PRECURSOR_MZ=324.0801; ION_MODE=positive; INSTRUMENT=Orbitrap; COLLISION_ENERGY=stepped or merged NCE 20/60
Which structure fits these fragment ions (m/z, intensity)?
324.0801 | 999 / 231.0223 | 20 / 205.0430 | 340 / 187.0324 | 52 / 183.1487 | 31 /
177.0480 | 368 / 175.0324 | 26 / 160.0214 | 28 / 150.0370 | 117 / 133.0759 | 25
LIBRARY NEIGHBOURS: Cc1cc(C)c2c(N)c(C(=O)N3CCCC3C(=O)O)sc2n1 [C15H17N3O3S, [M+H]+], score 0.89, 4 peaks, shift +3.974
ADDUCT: [M+H]+
NEUTRAL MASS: 323.0728
FORMULA: C17H13N3O2S
SMILES: Cc1cc(C)c2c(n1)sc1c(=O)n(-c3ccccc3)c(=O)[nH]c12
NAME: 7,9-dimethyl-3-phenylpyrido[3',2':4,5]thieno[3,2-d]pyrimidine-2,4(1H,3H)-dione
